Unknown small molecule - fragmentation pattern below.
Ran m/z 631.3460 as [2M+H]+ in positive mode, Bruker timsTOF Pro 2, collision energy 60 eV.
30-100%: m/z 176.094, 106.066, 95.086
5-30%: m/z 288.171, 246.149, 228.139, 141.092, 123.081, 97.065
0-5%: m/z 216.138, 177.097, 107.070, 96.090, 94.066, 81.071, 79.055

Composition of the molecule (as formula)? C16H21N5O2. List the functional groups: amide, benzene ring. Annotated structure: O=C(CCC1CCOCC1)Nc1ccc(Cc2nnn[nH]2)cc1.
